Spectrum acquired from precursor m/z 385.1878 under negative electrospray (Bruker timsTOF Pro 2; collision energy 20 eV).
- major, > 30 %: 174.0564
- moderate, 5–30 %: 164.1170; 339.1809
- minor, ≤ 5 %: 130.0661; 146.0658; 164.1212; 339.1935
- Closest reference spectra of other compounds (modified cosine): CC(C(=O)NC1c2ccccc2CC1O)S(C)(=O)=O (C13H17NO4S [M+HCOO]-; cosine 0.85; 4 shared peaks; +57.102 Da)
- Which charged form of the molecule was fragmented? [M+HCOO]-
- Neutral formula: C19H24N4O2
- Elemental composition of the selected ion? C20H25N4O4-
- Fragment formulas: 339.1809 C19H23N4O2-, 174.0564 C10H8NO2-
- Connectivity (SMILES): CCN(CC)c1ccc(NC(=O)NC2c3ccccc3CC2O)cn1
- What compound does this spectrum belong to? 1-[6-(diethylamino)pyridin-3-yl]-3-[(1R,2S)-2-hydroxy-2,3-dihydro-1H-inden-1-yl]urea
